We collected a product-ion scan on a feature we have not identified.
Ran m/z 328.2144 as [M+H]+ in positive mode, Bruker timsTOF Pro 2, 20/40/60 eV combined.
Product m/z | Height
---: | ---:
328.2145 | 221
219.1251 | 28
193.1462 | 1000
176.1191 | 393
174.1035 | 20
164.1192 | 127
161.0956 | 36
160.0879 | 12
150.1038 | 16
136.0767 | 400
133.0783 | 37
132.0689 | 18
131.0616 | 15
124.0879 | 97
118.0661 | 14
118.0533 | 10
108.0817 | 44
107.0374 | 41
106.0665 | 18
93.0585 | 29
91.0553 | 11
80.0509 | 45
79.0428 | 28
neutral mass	327.2059
precursor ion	C18H26N5O+
fragments	193.1462 C10H17N4+; 176.1191 C10H14N3+; 164.1192 C9H14N3+; 136.0767 C8H10NO+; 124.0879 C6H10N3+
formula	C18H25N5O
rdbe	9
groups	amide, aniline nitrogen, pyrrolidine
smiles	CCCc1[nH]ccc1C(=O)N1CCCC1c1ccc(N(C)C)nn1
